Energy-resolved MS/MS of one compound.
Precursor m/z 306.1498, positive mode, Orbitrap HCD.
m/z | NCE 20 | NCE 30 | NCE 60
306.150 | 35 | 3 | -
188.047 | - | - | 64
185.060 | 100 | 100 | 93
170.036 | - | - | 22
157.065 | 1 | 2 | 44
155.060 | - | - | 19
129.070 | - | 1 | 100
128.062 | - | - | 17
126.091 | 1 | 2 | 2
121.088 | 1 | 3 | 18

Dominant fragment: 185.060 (C12H9O2+) at low energy, 129.070 (C10H9+) at high energy.
1. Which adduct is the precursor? [M+H]+
2. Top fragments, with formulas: 185.060 C12H9O2+, 170.036 C11H6O2+, 157.065 C11H9O+, 129.070 C10H9+, 128.062 C10H8+, 121.088 C8H11N+
3. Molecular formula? C20H19NO2
4. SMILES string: c1(C)ccc(NC(=O)c2ccc3ccccc3c2OC)c(C)c1
